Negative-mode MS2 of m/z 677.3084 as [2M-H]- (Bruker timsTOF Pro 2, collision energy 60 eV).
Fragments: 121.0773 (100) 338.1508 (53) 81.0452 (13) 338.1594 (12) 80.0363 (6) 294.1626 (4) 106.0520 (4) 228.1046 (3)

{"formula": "C19H21N3O3", "smiles": "c1ccccc1C1(CN2C(=O)CC(C(=O)O)C2c2nccn2C)CC1"}
